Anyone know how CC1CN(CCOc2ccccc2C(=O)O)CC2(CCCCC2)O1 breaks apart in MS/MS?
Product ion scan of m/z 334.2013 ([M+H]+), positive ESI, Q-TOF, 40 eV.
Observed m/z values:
mz = 84.0813; 95.0861; 98.0967; 102.0918; 121.0291; 124.1127; 138.1285; 146.0609; 150.1285; 152.1439; 164.0714; 176.0713; 196.1704; 204.1031; 316.1913; 334.2026
Rel. Int. = 29; 72; 15; 29; 43; 20; 22; 26; 15; 27; 14; 13; 100; 74; 15; 58
assignment = C5H10N+; C7H11+; C6H12N+; C5H12NO+; C7H5O2+; C8H14N+; C9H16N+; C9H8NO+; C10H16N+; C10H18N+; C9H10NO2+; C10H10NO2+; C12H22NO+; C12H14NO2+; C19H26NO3+; C19H28NO4+
CCS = 178.4
